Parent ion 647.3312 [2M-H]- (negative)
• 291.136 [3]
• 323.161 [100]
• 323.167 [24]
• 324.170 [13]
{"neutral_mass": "324.1699", "formula": "C17H20N6O", "smiles": "C1CCCc2nc(N3CC(OC)C(c4c[nH]nn4)C3)c(C#N)cc21", "name": "2-[(3S,4S)-3-methoxy-4-(1H-1,2,3-triazol-4-yl)pyrrolidin-1-yl]-5,6,7,8-tetrahydroquinoline-3-carbonitrile", "instrument": "Bruker timsTOF Pro 2", "collision_energy": "20 eV", "ccs": "248.8"}
